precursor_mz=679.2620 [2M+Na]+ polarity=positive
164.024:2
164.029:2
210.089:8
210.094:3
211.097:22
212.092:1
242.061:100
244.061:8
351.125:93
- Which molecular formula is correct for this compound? C17H20N4OS
- Structure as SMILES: n1ncn(C2CC2)c1SC1CCCN(c2ccc(C)cc2)C1=O
- Name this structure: 3-[(4-cyclopropyl-4H-1,2,4-triazol-3-yl)sulfanyl]-1-(4-methylphenyl)piperidin-2-one
- Which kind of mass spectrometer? Bruker timsTOF Pro 2
- CE: 60 eV
- CCS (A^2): 255.3
